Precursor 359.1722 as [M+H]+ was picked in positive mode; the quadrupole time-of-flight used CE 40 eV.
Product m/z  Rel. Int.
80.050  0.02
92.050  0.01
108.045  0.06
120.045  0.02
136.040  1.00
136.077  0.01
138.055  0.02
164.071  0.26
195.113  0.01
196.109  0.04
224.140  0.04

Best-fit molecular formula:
C18H22N4O4
Canonical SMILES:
CCOc1nc(C)ccc1C(=O)N1CC2COCC2(c2nnc(C)o2)C1
